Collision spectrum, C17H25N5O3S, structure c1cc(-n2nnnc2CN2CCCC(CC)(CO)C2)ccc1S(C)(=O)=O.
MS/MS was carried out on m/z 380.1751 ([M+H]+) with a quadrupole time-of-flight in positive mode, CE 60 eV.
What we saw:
[98.0973:15] [C6H12N+] / [110.0969:9] [C7H12N+] / [111.0814:29] [C7H11O+] / [130.0533:17] / [131.0607:26] / [132.0692:37] / [138.1284:9] [C9H16N+] / [156.1390:100] [C9H18NO+]
Ion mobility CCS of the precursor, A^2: 192.7
